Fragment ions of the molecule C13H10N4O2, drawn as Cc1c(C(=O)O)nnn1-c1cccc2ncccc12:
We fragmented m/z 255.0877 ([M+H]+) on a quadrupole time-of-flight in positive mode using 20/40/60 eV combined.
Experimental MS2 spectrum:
M/Z|Intensity|ion
127.055|0.14|
128.050|0.47|C9H6N+
154.065|0.29|
169.077|0.42|
181.076|0.52|
182.084|0.16|
183.093|0.29|
209.071|1.00|
